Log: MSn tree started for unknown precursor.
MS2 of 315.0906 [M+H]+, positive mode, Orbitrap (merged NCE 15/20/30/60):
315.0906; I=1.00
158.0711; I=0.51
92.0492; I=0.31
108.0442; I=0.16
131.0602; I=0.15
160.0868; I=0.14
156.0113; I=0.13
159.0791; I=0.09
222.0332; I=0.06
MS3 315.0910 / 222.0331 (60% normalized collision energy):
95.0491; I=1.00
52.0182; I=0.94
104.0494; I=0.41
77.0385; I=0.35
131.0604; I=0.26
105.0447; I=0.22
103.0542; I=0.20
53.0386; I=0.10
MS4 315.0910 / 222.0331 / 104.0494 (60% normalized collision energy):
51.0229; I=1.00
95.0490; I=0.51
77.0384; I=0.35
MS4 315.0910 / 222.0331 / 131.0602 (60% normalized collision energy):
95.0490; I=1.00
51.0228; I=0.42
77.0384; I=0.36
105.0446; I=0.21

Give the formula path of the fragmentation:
C15H15N4O2S+, minus C6H7N gives C9H8N3O2S+
{"formula": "C15H14N4O2S", "class": "Organoheterocyclic compounds > Azoles > Pyrazoles", "smiles": "c1cnn(-c2ccccc2)c1NS(=O)(=O)c1ccc(N)cc1", "name": "sulfaphenazole"}
